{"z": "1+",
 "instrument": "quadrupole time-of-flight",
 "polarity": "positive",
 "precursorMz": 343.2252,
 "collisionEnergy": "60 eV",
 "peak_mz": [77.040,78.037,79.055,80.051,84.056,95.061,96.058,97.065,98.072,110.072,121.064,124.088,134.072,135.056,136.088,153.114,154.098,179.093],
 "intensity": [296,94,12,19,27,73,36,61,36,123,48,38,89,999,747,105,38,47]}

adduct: [M+H]+
formula: C18H26N6O
smiles: CC(C)(C)n1nc(C(=O)NC2CCc3nnc(C)n3C2)cc1C1CC1
